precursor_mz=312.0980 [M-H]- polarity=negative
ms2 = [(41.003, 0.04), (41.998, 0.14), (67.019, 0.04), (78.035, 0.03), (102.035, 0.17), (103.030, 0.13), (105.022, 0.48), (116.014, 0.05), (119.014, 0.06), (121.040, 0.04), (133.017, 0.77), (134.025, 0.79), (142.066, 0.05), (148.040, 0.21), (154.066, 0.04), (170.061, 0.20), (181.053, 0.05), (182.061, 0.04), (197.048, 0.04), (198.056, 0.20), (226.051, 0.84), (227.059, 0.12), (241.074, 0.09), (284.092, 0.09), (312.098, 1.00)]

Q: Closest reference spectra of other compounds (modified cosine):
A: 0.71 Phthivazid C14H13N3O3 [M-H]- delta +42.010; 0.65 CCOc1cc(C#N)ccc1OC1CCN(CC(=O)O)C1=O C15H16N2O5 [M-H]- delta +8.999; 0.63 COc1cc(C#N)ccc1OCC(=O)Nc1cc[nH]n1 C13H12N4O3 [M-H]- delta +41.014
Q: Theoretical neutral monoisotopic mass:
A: 313.1063
Q: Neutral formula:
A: C16H15N3O4
Q: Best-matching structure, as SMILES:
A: COc1cc(C=NNC(=O)c2ccncc2)ccc1OC(C)=O
Q: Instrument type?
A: Orbitrap ID-X, MSn scans merged into one pseudo-MS2
Q: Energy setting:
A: merged NCE 20/40/45/60
